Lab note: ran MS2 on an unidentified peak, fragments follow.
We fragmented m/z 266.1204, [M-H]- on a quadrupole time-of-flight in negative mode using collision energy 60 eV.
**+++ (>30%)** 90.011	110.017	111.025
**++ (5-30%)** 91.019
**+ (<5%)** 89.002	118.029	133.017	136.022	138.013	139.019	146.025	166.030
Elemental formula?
C14H18FNO3
Putative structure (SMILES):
CN(C(=O)c1ccc(O)cc1F)C1CCC(O)CC1
